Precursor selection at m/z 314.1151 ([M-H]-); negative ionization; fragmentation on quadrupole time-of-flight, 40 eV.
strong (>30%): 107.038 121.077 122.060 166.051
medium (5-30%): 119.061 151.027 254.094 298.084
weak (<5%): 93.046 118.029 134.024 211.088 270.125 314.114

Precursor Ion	C16H16N3O4-
Fragments	122.060 C7H8NO-; 121.077 C7H9N2-; 107.038 C6H5NO-
Formula	C16H17N3O4
Groups	carboxylic acid; amide; methoxy; benzene ring; pyrazole
Smiles	COc1cc(NC(=O)c2cnn3c2CCCC3)ccc1C(=O)O
